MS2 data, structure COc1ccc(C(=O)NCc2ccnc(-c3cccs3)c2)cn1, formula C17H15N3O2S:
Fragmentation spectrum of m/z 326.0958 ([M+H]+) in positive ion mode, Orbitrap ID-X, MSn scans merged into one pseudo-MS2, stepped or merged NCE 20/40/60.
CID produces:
S 30-100%: 136.039, 326.096 | M 5-30%: 42.034, 78.034, 93.021, 95.013, 96.044, 108.044, 162.037, 175.045, 189.048, 190.056
